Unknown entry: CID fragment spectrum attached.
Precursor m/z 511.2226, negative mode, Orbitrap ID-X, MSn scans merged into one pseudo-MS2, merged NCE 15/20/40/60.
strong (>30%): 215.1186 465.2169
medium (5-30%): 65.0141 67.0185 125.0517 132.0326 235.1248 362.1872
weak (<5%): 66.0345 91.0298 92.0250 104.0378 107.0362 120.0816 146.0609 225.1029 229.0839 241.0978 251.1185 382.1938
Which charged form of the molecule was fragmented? [M+HCOO]-. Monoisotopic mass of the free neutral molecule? 466.2241. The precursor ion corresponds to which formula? C24H28FN8O4-. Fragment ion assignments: 465.2169 C23H26FN8O2-; 235.1248 C13H16FN2O-; 215.1186 C13H15N2O-; 125.0517 C6H6FN2-; 67.0185 C4H3O-. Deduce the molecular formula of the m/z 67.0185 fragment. C4H3O-. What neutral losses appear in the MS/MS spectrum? CH2O2 (formic acid from the adduct) to 465.2169. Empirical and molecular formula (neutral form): C23H27FN8O2. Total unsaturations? 14. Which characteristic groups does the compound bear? amide, benzene ring, piperidine, aryl fluoride. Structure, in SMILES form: C1CC(C(=O)Nc2ccc(F)c(NC(=O)C3CCCCC3)c2)CCN1c1ccc2nnnn2n1.
